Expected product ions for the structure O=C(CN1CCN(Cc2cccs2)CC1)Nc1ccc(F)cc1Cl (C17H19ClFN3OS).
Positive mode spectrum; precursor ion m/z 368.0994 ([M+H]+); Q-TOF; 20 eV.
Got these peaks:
30-100% at m/z 368.1005 [C17H20ClFN3OS+], 97.0111 [C5H5S+].
5-30% at m/z 270.0812 [C12H14ClFN3O+], 97.0764 [C5H9N2+].
0-5% at m/z 284.0957 [C13H16ClFN3O+], 195.0959.
